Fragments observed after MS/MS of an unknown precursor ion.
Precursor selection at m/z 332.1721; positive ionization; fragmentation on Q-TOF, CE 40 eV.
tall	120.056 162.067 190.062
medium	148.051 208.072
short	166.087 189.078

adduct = [M+H]+
neutral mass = 331.1644
precursor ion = C16H22N5O3+
fragments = 190.062 C9H8N3O2+; 162.067 C8H8N3O+; 120.056 C6H6N3+
formula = C16H21N5O3
groups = amide; piperidine; pyrazole
smiles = NC(=O)C1CCC(C)N(C(=O)c2nc(-c3cnn(C)c3)oc2C)C1
name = 6-methyl-1-[5-methyl-2-(1-methyl-1H-pyrazol-4-yl)-1,3-oxazole-4-carbonyl]piperidine-3-carboxamide
